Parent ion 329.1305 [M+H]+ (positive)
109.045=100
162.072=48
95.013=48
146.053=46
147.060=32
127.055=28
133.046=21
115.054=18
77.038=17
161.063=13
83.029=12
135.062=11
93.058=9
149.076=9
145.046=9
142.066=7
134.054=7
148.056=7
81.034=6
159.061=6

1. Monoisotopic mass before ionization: 328.1223
2. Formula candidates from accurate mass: C15H18F2N2O4 (-0.7 ppm), C18H17FN2O3 (+2.8 ppm), C14H16N8S (+4.1 ppm), C10H22ClFN6OS (-4.9 ppm), C15H21FN2O3S (-7.5 ppm); 61 CHNOPSFCl formulas within 10 ppm
3. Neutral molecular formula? C18H17FN2O3
4. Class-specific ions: 109.045 = fluorobenzyl, 77.038 = phenyl
5. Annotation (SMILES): OC1CC(c2cccc(F)c2)N(Cc2cc(-c3ccco3)on2)C1
6. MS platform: Bruker timsTOF Pro 2
7. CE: 60 eV
8. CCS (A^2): 178.2
